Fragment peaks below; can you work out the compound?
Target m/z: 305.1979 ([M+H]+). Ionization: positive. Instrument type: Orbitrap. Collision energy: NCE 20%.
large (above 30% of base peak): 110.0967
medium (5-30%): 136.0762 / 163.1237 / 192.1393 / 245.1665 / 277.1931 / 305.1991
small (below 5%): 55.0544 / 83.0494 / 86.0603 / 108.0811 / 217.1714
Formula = C16H24N4O2
Rdbe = 7
Smiles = COCc1cn(C2CC3CCC(C2)N3C(=O)C2CCC2)nn1
